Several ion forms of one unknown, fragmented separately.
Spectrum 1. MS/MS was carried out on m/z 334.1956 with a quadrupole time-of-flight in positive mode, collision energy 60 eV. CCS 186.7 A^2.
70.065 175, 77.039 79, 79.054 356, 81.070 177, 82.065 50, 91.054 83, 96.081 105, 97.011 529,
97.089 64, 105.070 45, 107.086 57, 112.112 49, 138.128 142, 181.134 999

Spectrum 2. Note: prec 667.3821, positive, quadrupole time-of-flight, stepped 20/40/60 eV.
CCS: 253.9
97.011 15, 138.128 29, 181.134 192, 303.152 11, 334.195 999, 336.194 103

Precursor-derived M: 333.1883 from 334.1956 as [M+H]+; 333.1874 from 667.3821 as [2M+H]+.
What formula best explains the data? C18H27N3OS. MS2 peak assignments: from the [M+H]+ precursor, 181.134 C10H17N2O+, 97.011 C5H5S+, 81.070 C6H9+, 79.054 C6H7+, 70.065 C4H8N+. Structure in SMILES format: CN1C2CCCC1CC(NC(=O)N(Cc1cccs1)C1CC1)C2.
